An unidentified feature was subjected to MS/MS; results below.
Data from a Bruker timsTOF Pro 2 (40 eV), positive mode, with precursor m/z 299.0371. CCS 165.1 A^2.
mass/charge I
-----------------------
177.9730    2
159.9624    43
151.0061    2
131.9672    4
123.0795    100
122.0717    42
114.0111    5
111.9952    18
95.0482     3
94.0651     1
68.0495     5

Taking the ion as [M+H]+, the neutral mass is 299.0371 - 1.0073 = 298.0298 Da.
The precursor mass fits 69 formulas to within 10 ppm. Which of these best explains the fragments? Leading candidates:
C11H11ClN4O2S +2.3 ppm, 100%
C9H10N6O2S2 -2.8 ppm, 100%
C10H11N4O3PS +2.9 ppm, 100%
Spectrum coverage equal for C11H11ClN4O2S and C9H10N6O2S2. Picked C11H11ClN4O2S, +2.3 ppm, RDBE 8.
Product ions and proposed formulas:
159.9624 C5H3ClNOS+, loss of C6H9N3O
131.9672 C4H3ClNS+, loss of C7H9N3O2
122.0717 C6H8N3+, loss of C5H4ClNO2S
114.0111 C5H5ClN+, loss of C6H7N3O2S
111.9952 C5H3ClN+, loss of C6H9N3O2S
This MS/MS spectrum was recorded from O=S(=O)(Cc1nc(C2CC2)n[nH]1)c1ccc(Cl)cn1, which has the formula C11H11ClN4O2S.
